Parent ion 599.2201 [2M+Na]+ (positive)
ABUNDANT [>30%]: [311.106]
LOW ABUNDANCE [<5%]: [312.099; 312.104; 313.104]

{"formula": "C13H16N6S", "fragments": "311.106 C13H16N6NaS+", "instrument": "Bruker timsTOF Pro 2", "collision_energy": "20 eV", "ccs": "234.7"}
